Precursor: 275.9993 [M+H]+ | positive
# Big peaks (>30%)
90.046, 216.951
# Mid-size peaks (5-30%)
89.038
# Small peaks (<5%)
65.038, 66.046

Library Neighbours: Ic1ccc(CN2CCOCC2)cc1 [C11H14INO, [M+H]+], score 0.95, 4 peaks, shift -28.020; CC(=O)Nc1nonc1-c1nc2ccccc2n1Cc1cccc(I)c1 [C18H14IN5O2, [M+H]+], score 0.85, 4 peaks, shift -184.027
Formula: C8H10IN3
Fragments: 216.951 C7H6I+, 90.046 C7H6+, 89.038 C7H5+
Class: Benzenoids > Benzene and substituted derivatives > Halobenzenes
Name: Iobenguane
Smiles: NC(N)=NCc1cccc(I)c1
Instrument: Orbitrap ID-X
Collision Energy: NCE 60
